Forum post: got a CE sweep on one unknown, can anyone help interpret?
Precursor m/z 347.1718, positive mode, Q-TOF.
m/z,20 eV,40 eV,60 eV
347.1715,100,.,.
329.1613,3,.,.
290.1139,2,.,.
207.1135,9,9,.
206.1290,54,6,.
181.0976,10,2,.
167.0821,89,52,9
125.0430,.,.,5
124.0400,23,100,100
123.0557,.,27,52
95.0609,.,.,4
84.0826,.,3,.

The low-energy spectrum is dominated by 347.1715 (C17H23N4O4+), the high-energy spectrum by 124.0400 (C6H6NO2+).
adduct: [M+H]+
formula: C17H22N4O4
smiles: CCc1ocnc1C(=O)N1CCN(C(=O)c2ncoc2CC)C(C)C1
